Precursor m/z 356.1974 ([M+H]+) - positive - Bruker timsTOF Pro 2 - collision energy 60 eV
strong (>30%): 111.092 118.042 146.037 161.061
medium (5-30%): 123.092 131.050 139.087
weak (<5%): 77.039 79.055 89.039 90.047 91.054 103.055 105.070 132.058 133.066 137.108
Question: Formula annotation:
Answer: C20H25N3O3
Question: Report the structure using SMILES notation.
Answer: COc1ccc2oc(CNC3CCOC3c3c(C)nn(C)c3C)cc2c1
